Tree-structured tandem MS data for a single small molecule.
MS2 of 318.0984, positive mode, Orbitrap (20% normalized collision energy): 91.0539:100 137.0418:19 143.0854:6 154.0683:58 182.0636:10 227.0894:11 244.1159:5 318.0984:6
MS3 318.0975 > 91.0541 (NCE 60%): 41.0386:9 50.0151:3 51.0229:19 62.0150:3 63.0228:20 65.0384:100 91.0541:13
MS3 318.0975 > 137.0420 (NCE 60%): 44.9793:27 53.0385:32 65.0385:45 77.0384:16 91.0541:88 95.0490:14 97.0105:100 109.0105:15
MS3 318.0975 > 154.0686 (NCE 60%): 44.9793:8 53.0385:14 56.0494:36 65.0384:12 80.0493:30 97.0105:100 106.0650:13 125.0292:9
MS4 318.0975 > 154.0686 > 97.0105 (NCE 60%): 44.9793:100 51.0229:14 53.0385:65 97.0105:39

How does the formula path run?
C17H20NOS2+ -(C10H13NOS2)-> C7H7+
C17H20NOS2+ -(C9H11NOS)-> C8H9S+
C17H20NOS2+ -(C9H8OS)-> C8H12NS+ -(C3H7N)-> C5H5S+
Q: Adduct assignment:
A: [M+H]+
Q: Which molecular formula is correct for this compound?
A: C17H19NOS2
Q: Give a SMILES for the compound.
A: c1ccccc1CSCC(=O)NCC1(c2ccsc2)CC1
